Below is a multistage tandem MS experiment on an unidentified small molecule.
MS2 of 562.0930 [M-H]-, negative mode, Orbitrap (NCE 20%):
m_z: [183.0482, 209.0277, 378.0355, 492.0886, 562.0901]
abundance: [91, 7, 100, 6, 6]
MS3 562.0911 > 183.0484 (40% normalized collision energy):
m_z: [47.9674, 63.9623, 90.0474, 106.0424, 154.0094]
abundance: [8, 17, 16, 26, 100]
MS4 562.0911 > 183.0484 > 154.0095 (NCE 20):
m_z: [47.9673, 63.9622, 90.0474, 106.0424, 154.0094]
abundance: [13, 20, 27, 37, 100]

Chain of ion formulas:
C25H19F7NO4S- -(C16H8F7NO2)-> C9H11O2S- -(C2H5)-> C7H6O2S-
FORMULA	C25H20F7NO4S
SMILES	CCS(=O)(=O)c1ccc(CC(=O)Nc2ccc(-c3ccc(C(O)(C(F)(F)F)C(F)(F)F)cc3F)cc2)cc1
